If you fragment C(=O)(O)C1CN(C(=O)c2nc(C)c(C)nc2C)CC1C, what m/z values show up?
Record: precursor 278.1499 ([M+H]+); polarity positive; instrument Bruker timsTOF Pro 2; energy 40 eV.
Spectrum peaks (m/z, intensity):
80.0500:66[C5H6N+] 121.0766:100[C7H9N2+] 123.0928:6[C7H11N2+] 149.0710:3[C8H9N2O+]
